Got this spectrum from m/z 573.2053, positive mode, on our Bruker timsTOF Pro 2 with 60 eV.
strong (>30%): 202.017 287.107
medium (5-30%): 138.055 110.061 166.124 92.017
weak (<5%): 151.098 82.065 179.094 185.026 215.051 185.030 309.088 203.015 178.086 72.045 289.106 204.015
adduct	[2M+H]+
neutral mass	286.0987
formula	C12H18N2O4S
precursor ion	C24H37N4O8S2+
fragments	202.017 C7H8NO4S+; 138.055 C7H8NO2+; 110.061 C6H8NO+; 92.017 C2H6NOS+
groups	amide, sulfonamide, furan
smiles	c1(C(=O)N(C)CC(=C)C)ccc(S(=O)(=O)N(C)C)o1
